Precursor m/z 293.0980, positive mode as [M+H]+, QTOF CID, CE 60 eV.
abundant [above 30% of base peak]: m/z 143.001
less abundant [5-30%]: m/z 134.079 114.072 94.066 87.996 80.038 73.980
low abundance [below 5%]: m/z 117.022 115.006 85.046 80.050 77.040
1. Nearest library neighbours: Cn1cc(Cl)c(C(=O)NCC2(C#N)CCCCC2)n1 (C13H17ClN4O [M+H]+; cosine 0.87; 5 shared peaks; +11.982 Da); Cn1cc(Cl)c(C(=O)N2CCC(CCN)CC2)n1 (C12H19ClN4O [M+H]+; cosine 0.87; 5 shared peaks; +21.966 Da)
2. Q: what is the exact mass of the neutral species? 292.0902
3. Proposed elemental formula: C11H15ClF2N4O
4. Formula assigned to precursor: C11H16ClF2N4O+
5. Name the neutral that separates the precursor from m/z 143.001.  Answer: C6H12F2N2
6. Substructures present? amide; secondary amine; piperidine; pyrazole; aryl chloride
7. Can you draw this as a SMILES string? Cn1ncc(Cl)c1C(=O)NCC1CCNCC1(F)F
